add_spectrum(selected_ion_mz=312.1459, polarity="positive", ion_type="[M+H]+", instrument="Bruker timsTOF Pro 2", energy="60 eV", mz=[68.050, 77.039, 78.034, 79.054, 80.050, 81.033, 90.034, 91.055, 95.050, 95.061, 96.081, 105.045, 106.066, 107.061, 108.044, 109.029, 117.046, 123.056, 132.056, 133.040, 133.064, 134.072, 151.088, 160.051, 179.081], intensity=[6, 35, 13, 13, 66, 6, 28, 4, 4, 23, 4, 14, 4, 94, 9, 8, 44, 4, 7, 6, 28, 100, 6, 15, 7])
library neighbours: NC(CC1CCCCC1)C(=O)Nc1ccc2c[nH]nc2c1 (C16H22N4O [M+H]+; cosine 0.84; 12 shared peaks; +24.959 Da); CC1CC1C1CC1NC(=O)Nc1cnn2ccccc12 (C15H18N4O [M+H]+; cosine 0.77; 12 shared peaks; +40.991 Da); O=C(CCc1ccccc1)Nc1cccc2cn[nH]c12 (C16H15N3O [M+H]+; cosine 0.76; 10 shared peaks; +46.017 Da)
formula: C16H17N5O2
precursor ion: C16H18N5O2+
fragments: 134.072 C7H8N3+; 117.046 C7H5N2+; 107.061 C6H7N2+
diagnostic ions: 77.039 = phenyl
groups: amide, benzene ring, pyrazole
smiles: CCc1n[nH]c(=O)c(C(=O)Nc2ccc3[nH]ncc3c2)c1CC
